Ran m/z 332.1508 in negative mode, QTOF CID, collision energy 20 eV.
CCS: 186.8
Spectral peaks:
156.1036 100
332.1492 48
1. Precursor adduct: [M-H]-
2. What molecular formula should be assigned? C18H23NO5
3. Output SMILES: C(CC1CCCN(C(=O)Cc2ccc3c(c2)OCCO3)C1)C(=O)O
